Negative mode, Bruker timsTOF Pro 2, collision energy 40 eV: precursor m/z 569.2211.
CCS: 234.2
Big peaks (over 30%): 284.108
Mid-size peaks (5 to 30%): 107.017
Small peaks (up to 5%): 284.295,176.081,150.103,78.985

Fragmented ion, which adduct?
[2M-H]-
Which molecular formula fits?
C12H19N3O3S
Major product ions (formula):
284.108 C12H18N3O3S-, 107.017 C3H7O2S-
Can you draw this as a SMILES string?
CC(C(=O)Nc1cnc(C(C)(C)C)nc1)S(C)(=O)=O
